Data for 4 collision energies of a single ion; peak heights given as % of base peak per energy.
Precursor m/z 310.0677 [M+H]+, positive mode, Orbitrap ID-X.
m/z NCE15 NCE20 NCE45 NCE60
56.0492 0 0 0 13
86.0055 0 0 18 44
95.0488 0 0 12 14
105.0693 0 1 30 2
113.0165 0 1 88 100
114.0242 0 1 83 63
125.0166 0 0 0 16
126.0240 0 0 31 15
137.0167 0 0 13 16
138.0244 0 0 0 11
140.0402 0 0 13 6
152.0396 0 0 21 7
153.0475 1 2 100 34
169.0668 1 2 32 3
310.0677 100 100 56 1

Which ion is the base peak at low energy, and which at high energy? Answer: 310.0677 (C13H16N3O2S2+) and 113.0165 (C4H5N2S+), respectively.
FRAGMENTS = 169.0668 C7H11N3S+; 153.0475 C7H9N2S+; 152.0396 C7H8N2S+; 140.0402 C6H8N2S+; 138.0244 C6H6N2S+; 137.0167 C6H5N2S+; 126.0240 C5H6N2S+; 125.0166 C5H5N2S+
FORMULA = C13H15N3O2S2
SMILES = c1(S(=O)(=O)NC2CCN(c3nccs3)C2)ccccc1
